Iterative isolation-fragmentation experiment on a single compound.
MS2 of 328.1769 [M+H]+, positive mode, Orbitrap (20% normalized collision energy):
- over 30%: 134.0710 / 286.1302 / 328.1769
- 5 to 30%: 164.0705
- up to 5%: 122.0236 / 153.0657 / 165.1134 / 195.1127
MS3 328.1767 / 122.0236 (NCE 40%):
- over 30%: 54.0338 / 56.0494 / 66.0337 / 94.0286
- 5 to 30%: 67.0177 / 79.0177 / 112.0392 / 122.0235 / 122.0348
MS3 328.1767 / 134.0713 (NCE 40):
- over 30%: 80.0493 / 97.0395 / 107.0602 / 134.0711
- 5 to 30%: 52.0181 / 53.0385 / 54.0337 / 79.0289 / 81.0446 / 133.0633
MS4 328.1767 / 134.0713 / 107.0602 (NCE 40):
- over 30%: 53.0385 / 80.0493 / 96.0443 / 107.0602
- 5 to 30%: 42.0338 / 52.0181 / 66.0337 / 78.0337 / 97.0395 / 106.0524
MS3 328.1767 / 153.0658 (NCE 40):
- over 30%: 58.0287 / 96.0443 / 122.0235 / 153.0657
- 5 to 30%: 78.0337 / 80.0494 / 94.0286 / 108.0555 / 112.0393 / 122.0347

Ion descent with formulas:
C17H22N5O2+, minus C11H18N4 gives C6H4NO2+
C17H22N5O2+, minus C10H14N2O2 gives C7H8N3+, minus CHN gives C6H7N2+
C17H22N5O2+, minus C10H13N3 gives C7H9N2O2+
{"formula": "C17H21N5O2", "smiles": "CC(C)Oc1ccc(C(=O)N(C)C2CN(c3cnccn3)C2)cn1"}
